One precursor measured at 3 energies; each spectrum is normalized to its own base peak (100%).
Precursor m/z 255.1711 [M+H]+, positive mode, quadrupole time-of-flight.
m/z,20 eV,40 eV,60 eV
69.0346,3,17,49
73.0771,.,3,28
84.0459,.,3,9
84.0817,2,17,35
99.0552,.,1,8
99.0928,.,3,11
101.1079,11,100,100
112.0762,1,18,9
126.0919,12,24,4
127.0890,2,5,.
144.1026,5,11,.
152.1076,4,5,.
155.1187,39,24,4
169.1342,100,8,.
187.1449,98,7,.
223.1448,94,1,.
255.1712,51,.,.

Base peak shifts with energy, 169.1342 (C9H17N2O+) first, then 101.1079 (C5H13N2+) at the top of the ramp.
fragments: 223.1448 C12H19N2O2+; 187.1449 C9H19N2O2+; 169.1342 C9H17N2O+; 155.1187 C8H15N2O+; 144.1026 C7H14NO2+; 126.0919 C7H12NO+; 112.0762 C6H10NO+; 101.1079 C5H13N2+
formula: C13H22N2O3
smiles: COCCC(=O)N1CCCN(C(=O)C2CC2)CC1
